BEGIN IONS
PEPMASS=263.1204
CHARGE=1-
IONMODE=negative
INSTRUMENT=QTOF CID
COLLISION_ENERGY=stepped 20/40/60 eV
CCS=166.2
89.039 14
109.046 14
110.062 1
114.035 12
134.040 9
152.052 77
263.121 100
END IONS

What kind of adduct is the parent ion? [M-H]-. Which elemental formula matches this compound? C14H17FN2O2. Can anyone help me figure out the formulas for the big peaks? 152.052 C8H7FNO-; 109.046 C7H6F-; 89.039 C7H5-. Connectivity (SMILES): CCN1CC(NC(=O)c2ccc(C)c(F)c2)CC1=O.
